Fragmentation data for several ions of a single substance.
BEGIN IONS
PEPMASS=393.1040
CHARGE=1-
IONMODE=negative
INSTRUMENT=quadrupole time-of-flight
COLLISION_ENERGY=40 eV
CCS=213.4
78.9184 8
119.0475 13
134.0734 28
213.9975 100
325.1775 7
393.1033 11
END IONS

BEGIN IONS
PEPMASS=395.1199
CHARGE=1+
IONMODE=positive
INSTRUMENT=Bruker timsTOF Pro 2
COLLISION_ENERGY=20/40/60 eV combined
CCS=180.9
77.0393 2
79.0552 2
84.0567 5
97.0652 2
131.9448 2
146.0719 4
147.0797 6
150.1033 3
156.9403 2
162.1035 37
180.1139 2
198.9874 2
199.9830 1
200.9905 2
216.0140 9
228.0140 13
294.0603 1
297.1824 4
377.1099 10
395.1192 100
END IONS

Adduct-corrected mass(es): 394.1113 from 393.1040 as [M-H]-, 394.1126 from 395.1199 as [M+H]+.
Question: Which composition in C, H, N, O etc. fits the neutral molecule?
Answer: C16H23BrN6O
Question: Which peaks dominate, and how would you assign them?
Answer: from the [M-H]- precursor, 213.9975 C7H9BrN3-, 134.0734 C7H8N3-, 78.9184 Br-
Question: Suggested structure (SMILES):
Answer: CC(C)c1ncc(Br)c(NCC2CC(c3nncn3C)CC2O)n1
